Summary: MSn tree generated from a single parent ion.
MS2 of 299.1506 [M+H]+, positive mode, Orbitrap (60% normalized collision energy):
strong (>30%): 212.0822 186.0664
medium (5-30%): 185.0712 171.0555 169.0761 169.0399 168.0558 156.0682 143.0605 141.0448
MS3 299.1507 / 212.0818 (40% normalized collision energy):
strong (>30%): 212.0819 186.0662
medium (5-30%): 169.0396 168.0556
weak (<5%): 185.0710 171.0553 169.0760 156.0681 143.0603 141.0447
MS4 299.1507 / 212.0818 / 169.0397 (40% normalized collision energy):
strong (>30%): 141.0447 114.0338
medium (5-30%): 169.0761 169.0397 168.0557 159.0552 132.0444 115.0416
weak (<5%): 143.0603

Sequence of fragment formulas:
C16H19N4O2+, minus C4H9NO gives C12H10N3O+, minus C2H5N gives C10H5N2O+
- Deduce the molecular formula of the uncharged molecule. C16H18N4O2
- Proposed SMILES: O=c1c2[nH]c3ccccc3c2cnn1CCN1CCOCC1
